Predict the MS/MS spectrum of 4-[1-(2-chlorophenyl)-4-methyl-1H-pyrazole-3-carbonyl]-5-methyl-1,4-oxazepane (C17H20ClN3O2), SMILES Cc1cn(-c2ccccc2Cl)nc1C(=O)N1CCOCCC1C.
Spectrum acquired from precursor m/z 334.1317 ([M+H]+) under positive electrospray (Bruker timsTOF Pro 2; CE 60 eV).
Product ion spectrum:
LESS ABUNDANT [5-30%]: 128.0501 / 129.0556 / 138.0108 / 139.0081 / 164.0267. ABUNDANT [above 30% of base peak]: 111.0000 [C6H4Cl+] / 155.0606 [C10H7N2+] / 219.0327 [C11H8ClN2O+].
CCS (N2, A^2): 176.8
